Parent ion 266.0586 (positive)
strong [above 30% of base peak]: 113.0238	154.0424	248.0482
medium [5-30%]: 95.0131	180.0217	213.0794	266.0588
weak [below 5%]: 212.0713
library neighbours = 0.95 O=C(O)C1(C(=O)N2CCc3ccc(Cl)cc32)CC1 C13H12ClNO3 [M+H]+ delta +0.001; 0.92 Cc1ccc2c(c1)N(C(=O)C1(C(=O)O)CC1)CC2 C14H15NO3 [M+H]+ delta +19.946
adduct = [M+H]+
formula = C13H12ClNO3
smiles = O=C(O)C1(C(=O)N2CCc3c(Cl)cccc32)CC1
name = 1-(4-chloro-2,3-dihydro-1H-indole-1-carbonyl)cyclopropane-1-carboxylic acid
instrument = Bruker timsTOF Pro 2
collision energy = 20 eV
